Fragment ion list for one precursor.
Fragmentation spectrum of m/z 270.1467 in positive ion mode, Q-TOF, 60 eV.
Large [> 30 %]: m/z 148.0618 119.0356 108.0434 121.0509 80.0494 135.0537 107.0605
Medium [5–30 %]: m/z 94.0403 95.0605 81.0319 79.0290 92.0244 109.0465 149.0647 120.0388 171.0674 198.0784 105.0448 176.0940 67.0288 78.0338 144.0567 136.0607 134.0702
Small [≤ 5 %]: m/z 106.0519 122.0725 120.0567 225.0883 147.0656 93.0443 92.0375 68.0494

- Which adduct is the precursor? [M+H]+
- Molecular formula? C13H15N7
- how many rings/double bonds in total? 10
- What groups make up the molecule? imidazole; pyrimidine
- Give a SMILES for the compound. CCn1cnc2c(NCc3ncc(C)cn3)ncnc21
- Substance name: 9-ethyl-N-[(5-methylpyrimidin-2-yl)methyl]-9H-purin-6-amine
